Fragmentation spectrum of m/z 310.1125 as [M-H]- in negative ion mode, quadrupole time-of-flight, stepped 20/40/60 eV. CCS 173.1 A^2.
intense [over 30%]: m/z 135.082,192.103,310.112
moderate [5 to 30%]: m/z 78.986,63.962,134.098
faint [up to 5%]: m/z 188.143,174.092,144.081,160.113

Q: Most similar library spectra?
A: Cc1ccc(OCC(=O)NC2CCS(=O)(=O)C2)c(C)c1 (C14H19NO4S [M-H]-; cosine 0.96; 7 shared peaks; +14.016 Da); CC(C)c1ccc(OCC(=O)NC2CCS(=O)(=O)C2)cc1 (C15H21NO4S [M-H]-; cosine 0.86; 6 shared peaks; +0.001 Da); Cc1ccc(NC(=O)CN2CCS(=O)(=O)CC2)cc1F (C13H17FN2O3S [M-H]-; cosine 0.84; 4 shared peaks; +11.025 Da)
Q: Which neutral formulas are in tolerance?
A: C15H21NO4S (+2.1 ppm), C18H18ClN3 (+2.7 ppm), C11H20F2N3O3P (-4.0 ppm), C13H24ClFNO2P (-6.3 ppm); 35 CHNOPSFCl formulas within 10 ppm
Q: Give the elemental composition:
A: C15H21NO4S
Q: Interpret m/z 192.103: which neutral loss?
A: C4H6O2S
Q: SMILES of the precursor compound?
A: Cc1cc(C)c(OCC(=O)NC2CCS(=O)(=O)C2)c(C)c1
Q: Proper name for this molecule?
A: N-(1,1-dioxo-1lambda6-thiolan-3-yl)-2-(2,4,6-trimethylphenoxy)acetamide
